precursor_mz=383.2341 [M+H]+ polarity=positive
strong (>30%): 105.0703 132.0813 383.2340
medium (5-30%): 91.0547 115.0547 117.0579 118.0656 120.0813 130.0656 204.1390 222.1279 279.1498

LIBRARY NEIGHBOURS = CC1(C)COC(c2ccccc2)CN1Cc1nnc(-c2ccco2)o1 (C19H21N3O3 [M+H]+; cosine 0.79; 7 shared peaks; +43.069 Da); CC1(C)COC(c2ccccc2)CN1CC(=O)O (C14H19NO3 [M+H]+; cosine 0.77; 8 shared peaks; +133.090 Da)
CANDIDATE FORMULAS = C16H30N8OS (+1.3 ppm), C23H30N2O3 (+3.1 ppm), C21H32F2N2S (+3.7 ppm), C19H34F3O2P (+5.2 ppm), C16H35N2O6P (+9.3 ppm); 45 CHNOPSFCl formulas within 10 ppm
FORMULA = C23H30N2O3
FRAGMENTS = 279.1498 C18H19N2O+; 204.1390 C13H18NO+; 132.0813 C9H10N+; 130.0656 C9H8N+; 120.0813 C8H10N+; 118.0656 C8H8N+; 117.0579 C8H7N+; 105.0703 C8H9+
SMILES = COCc1ccccc1CNC(=O)CN1CC(c2ccccc2)OCC1(C)C
INSTRUMENT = Bruker timsTOF Pro 2
COLLISION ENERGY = 20/40/60 eV combined
CCS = 198.3
